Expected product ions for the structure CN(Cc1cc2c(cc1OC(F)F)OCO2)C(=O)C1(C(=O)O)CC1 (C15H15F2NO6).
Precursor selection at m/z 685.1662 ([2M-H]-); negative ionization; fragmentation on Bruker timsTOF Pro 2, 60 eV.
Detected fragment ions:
|mass/charge|RA|
|-----|-----|
|98.062|100|
|248.093|77|
|191.073|6|
CCS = 227.2
